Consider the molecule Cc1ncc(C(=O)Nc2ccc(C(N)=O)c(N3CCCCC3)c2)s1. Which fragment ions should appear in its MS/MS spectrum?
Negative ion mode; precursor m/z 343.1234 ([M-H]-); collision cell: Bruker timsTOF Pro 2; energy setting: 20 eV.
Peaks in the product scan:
98.007/6
244.109/100
325.114/7
343.124/88
CCS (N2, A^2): 190.0
